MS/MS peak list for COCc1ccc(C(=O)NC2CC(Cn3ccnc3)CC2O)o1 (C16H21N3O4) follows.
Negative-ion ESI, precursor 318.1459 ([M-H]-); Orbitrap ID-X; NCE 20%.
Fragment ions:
strong (>30%): 41.998 318.146
medium (5-30%): 67.030 206.093
weak (<5%): 154.051
